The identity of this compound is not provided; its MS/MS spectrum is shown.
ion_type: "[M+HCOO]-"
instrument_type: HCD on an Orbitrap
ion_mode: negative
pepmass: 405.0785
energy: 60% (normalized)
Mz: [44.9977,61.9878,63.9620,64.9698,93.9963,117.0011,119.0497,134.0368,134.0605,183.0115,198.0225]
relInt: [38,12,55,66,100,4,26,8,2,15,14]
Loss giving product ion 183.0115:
C7H14N2O4S
Formula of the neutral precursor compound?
C14H20N2O5S2
Detected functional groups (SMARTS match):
sulfonamide; benzene ring; piperidine
Suggested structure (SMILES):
CNS(=O)(=O)C1CCN(S(=O)(=O)c2cccc3c2OCC3)CC1
